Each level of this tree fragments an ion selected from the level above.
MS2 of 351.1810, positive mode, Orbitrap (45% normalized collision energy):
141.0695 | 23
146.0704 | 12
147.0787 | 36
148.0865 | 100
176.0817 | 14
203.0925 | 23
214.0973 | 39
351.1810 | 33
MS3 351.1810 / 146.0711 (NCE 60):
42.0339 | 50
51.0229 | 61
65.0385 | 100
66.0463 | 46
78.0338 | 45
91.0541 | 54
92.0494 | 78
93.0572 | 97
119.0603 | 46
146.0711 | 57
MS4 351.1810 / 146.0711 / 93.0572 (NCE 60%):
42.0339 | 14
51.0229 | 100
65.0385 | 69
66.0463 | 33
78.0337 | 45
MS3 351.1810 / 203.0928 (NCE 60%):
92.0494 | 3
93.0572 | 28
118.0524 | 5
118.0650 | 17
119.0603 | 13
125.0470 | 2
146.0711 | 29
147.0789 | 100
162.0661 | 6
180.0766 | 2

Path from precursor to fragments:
C20H23N4O2+, minus C12H15NO2 gives C8H8N3+, minus C2HN2 gives C6H7N+
C20H23N4O2+, minus C10H12O gives C10H11N4O+
- Ion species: [M+H]+
- Write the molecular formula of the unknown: C20H22N4O2
- Report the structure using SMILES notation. Cc1cc(C(=O)N2CCC(CO)(c3ccccc3)C2)c2c(C)[nH]nc2n1
